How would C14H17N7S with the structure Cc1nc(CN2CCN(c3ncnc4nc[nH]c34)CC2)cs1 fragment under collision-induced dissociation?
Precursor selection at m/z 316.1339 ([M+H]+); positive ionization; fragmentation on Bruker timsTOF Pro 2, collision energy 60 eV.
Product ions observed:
70.995: 100,
112.022: 62 C5H6NS+,
119.036: 59 C5H3N4+,
121.051: 14 C5H5N4+,
135.067: 35,
136.062: 20 C5H6N5+,
162.078: 81 C7H8N5+,
188.093: 17 C9H10N5+
Ion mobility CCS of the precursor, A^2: 176.7
